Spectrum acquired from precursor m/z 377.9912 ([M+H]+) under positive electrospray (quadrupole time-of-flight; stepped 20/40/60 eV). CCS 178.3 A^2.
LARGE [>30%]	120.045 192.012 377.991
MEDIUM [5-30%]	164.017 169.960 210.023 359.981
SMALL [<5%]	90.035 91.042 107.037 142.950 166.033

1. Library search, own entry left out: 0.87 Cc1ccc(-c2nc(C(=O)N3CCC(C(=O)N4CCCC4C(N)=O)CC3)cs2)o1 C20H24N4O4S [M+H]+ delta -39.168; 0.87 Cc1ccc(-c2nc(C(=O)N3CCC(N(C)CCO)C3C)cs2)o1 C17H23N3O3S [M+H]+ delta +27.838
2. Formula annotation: C15H12BrN3O2S
3. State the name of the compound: N-(5-bromo-3-methylpyridin-2-yl)-2-(5-methylfuran-2-yl)-1,3-thiazole-4-carboxamide
4. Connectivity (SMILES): Cc1ccc(-c2nc(C(=O)Nc3ncc(Br)cc3C)cs2)o1
